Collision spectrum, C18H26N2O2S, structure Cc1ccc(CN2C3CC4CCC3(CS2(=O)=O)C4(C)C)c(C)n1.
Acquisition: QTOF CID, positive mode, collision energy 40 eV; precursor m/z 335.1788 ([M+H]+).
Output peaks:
- 107.073(3) C7H9N+
- 120.081(100) C8H10N+
- 122.097(23) C8H12N+
- 271.217(8) C18H27N2+
- 335.180(18) C18H27N2O2S+
